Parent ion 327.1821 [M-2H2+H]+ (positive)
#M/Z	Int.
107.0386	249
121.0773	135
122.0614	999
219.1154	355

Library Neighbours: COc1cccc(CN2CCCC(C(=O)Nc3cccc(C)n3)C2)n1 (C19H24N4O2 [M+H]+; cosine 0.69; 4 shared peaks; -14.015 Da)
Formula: C18H26N4O2
Smiles: COc1c(C)cnc(CN(C)C(=O)c2c[nH]nc2C(C)(C)C)c1C
Name: 3-tert-butyl-N-[(4-methoxy-3,5-dimethylpyridin-2-yl)methyl]-N-methyl-1H-pyrazole-4-carboxamide
Instrument: Bruker timsTOF Pro 2
Collision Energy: 40 eV
Ccs: 173.5
